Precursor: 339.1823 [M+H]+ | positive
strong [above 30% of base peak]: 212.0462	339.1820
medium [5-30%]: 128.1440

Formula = C19H22N4O2
Fragments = 212.0462 C11H6N3O2+; 128.1440 C8H18N+
Smiles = CC1(C)CCCN(C(=O)c2c[nH]n3c2nc(=O)c2ccccc23)CC1
Instrument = Bruker timsTOF Pro 2
Collision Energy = 20 eV
Ccs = 179.2
